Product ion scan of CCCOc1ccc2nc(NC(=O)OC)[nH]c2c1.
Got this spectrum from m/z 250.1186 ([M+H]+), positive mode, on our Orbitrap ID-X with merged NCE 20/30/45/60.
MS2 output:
**≤ 5 %** 108.044, 175.038
**5–30 %** 80.049, 148.051 [C7H6N3O+]
**> 30 %** 176.046 [C8H6N3O2+], 218.093 [C11H12N3O2+], 250.119 [C12H16N3O3+]
